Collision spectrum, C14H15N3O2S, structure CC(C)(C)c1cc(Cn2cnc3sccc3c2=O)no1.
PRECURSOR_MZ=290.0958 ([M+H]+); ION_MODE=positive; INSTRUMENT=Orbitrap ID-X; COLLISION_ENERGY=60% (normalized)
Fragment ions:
135.0009:100 57.0696:51 54.0336:20 126.0005:17 153.0116:14 41.0384:11 43.0177:9 93.0695:7 110.0056:6 165.0116:6 69.0695:5 82.0284:5 135.9849:4 166.0195:4 138.0007:4 137.0167:4
